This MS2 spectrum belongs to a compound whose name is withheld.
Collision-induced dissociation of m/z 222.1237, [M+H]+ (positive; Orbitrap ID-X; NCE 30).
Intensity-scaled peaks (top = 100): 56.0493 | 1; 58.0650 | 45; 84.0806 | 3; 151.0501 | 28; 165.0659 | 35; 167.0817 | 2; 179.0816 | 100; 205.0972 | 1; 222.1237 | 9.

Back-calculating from [M+H]+, 222.1237 - 1.0073 yields a neutral mass of 221.1164 Da.
Candidate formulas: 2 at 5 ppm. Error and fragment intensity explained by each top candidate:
C11H15N3O2 0.0 ppm, 100%
C6H16ClN7 +3.9 ppm, 23%
Annotation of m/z 167.0817 as C8H11N2O2+ requires C11H15N3O2; C6H16ClN7 cannot supply it.
Formula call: C11H15N3O2 | 0.0 ppm | RDBE 6
Major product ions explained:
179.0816 C9H11N2O2+, loss of C2H5N
165.0659 C8H9N2O2+, loss of C3H7N
151.0501 C7H7N2O2+, loss of C4H9N
84.0806 C5H10N+, loss of C6H6N2O2
58.0650 C3H8N+, loss of C8H8N2O2
Cleavage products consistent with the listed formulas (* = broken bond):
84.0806 *CCCNCC*
In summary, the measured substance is O=C(O)c1ccc(N2CCCNCC2)nc1, of composition C11H15N3O2.
